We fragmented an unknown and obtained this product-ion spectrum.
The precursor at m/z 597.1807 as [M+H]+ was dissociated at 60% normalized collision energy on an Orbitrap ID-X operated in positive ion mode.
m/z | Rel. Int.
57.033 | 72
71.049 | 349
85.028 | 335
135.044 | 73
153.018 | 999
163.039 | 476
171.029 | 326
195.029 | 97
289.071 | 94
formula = C27H32O15
name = Neoeriocitrin
smiles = CC1OC(OC2C(Oc3cc(O)c4c(c3)OC(c3ccc(O)c(O)c3)CC4=O)OC(CO)C(O)C2O)C(O)C(O)C1O
main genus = Citrus
